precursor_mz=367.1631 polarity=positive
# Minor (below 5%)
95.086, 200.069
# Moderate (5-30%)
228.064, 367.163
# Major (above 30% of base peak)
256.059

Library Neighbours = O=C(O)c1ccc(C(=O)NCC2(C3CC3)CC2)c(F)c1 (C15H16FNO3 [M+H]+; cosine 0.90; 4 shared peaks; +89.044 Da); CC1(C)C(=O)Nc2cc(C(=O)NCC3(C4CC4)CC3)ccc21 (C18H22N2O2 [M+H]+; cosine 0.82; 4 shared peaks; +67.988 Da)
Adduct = [M+H]+
Neutral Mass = 366.1555
Candidate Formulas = C19H21F3N2O2 (+0.8 ppm), C13H27Cl2F3N4 (-1.8 ppm), C22H23FN2S (-2.1 ppm), C16H31ClN2OS2 (-2.2 ppm), C16H25F3N2O2S (-8.4 ppm); 80 CHNOPSFCl formulas within 10 ppm
Formula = C19H21F3N2O2
Smiles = O=C(c1cc(N2CCCC2=O)cc(C(F)(F)F)c1)N1CCC2(CCC2)C1
Name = 1-(3-{6-azaspiro[3.4]octane-6-carbonyl}-5-(trifluoromethyl)phenyl)pyrrolidin-2-one
Instrument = Bruker timsTOF Pro 2
Collision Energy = 40 eV
Ccs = 188.8
